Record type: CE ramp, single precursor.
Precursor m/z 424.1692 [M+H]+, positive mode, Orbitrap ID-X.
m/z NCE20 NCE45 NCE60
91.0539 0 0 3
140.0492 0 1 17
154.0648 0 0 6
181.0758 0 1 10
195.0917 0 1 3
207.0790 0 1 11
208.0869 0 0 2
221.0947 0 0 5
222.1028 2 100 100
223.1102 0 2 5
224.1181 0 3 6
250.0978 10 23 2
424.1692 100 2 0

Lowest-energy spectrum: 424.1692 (C21H20F2N7O+) on top. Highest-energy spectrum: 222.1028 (C14H12N3+) on top.
Question: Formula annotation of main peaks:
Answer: 250.0978 C15H12N3O+, 222.1028 C14H12N3+
Question: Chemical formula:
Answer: C21H19F2N7O
Question: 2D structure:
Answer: Cc1nn(C)c2nc(-c3ccccc3)cc(C(=O)N3CCn4c(nnc4C(F)F)C3)c12
